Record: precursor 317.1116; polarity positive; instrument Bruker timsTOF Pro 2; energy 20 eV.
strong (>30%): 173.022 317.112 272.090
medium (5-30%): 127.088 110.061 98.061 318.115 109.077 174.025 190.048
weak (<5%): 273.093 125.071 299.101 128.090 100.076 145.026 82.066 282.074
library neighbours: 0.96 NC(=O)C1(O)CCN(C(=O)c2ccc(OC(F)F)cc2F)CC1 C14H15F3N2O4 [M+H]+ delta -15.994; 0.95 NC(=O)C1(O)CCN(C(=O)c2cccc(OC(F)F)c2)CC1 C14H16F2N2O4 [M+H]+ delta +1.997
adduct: [M+H]+
neutral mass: 316.1035
candidate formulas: C11H16F4N2O4 (-0.9 ppm), C14H15F3N2O3 (+2.7 ppm), C18H18FO2P (+4.7 ppm); 60 CHNOPSFCl formulas within 10 ppm
formula: C14H15F3N2O3
smiles: NC(=O)C1(O)CCN(C(=O)c2ccc(F)c(C(F)F)c2)CC1
